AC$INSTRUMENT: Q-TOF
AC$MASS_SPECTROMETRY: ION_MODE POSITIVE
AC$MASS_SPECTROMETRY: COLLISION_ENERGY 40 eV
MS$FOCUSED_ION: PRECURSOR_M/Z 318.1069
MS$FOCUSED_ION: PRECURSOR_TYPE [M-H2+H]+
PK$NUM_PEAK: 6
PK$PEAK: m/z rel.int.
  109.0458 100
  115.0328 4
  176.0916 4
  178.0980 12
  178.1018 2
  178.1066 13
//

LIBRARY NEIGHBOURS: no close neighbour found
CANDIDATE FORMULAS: C16H18FN3OS (-0.6 ppm), C11H21N5O2S2 (+5.0 ppm), C9H23Cl2N5O3 (-7.9 ppm); 49 CHNOPSFCl formulas within 10 ppm
FORMULA: C16H18FN3OS
FRAGMENTS: 115.0328 C4H7N2S+, 109.0458 C7H6F+
SMILES: Cc1cnc(NC(=O)C2CCCN2Cc2ccc(F)cc2)s1
